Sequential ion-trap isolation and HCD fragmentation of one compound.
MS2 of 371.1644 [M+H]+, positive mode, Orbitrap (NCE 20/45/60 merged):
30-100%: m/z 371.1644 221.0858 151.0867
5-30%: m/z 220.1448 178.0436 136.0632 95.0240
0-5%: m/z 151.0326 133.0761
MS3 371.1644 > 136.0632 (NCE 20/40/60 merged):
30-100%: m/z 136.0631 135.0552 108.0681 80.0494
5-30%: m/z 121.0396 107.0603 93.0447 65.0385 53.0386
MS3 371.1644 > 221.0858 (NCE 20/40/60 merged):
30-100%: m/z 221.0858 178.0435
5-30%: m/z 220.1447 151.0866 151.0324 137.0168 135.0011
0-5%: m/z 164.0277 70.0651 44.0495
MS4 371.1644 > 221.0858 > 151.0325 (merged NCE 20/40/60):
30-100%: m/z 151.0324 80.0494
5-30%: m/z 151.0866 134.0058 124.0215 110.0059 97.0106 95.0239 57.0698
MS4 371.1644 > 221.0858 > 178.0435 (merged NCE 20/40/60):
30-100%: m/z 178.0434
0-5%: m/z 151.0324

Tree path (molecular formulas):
C18H23N6OS+ -(C11H15N4S)-> C7H8N2O+
C18H23N6OS+ -(C8H10N2O)-> C10H13N4S+ -(C2H5N)-> C8H8N3S+
- Molecular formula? C18H22N6OS
- Please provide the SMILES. CC(C)(C)c1[nH]ncc1C(=O)N1CCN(c2ncnc3sccc23)CC1
